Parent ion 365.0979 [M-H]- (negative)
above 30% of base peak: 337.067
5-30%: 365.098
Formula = C17H19FN2O4S
Precursor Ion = C17H18FN2O4S-
Fragments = 337.067 C15H14FN2O4S-
Smiles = O=S(=O)(NC1(c2ccc(F)cc2)CCC1)c1cc(C(=O)OC)n(C)c1
Instrument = Bruker timsTOF Pro 2
Collision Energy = 20 eV
Ccs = 180.1
